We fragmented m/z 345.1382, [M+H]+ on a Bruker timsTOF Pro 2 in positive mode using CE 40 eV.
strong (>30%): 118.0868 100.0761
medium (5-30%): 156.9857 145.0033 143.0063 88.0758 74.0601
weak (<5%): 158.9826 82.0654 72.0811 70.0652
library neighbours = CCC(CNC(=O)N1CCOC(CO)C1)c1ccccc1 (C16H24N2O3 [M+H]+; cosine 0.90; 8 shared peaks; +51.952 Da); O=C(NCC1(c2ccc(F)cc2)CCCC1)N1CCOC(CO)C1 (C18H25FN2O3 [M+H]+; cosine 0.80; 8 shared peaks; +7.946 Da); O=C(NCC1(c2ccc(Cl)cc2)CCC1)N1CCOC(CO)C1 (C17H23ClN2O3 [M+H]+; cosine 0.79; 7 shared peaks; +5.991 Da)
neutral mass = 344.1303
candidate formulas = C17H17F5N2 (-0.8 ppm), C16H22ClFN2O3 (+1.8 ppm), C24H21Cl (-6.6 ppm), C17H17FN4O3 (+7.1 ppm), C9H21FN6O5S (+9.0 ppm); 72 CHNOPSFCl formulas within 10 ppm
formula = C16H22ClFN2O3
fragments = 118.0868 C5H12NO2+; 100.0761 C5H10NO+; 88.0758 C4H10NO+; 82.0654 C5H8N+; 74.0601 C3H8NO+; 70.0652 C4H8N+
smiles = CC(C)(CNC(=O)N1CCOC(CO)C1)c1ccc(F)cc1Cl
name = N-[2-(2-chloro-4-fluorophenyl)-2-methylpropyl]-2-(hydroxymethyl)morpholine-4-carboxamide
